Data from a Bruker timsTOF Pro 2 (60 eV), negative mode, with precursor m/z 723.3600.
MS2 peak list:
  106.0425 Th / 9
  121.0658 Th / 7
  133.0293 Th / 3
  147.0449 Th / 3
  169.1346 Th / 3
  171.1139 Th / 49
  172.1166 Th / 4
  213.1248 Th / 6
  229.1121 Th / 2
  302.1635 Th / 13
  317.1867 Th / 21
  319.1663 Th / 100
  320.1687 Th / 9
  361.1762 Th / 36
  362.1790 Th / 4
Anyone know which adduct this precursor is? [2M-H]-. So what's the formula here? C19H26N2O5. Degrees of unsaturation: 8. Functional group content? carboxylic acid; amide; methoxy; benzene ring. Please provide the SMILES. COc1ccccc1CC(=O)N1CCCC(N(CC(=O)O)C(C)=O)CC1.
